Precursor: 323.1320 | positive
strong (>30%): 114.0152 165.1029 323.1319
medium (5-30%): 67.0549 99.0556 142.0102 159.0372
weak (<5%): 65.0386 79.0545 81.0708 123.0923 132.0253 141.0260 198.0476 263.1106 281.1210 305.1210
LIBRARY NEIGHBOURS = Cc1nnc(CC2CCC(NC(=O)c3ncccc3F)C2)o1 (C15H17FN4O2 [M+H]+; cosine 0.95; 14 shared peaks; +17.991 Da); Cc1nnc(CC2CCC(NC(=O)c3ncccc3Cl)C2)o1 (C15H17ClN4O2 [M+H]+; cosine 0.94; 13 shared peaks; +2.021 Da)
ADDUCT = [M+H]+
NEUTRAL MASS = 322.1241
CANDIDATE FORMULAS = C10H19F5N4S (-1.0 ppm), C15H16F2N4O2 (+1.8 ppm), C7H21ClF2N8S (-6.0 ppm), C14H18N4O5 (-9.3 ppm); 50 CHNOPSFCl formulas within 10 ppm
FORMULA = C15H16F2N4O2
GROUPS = amide; pyridine; aryl fluoride
SMILES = C1CC(Cc2nnc(C)o2)CC1NC(=O)c1ncc(F)cc1F
INSTRUMENT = Bruker timsTOF Pro 2
COLLISION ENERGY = stepped 20/40/60 eV
CCS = 168.6
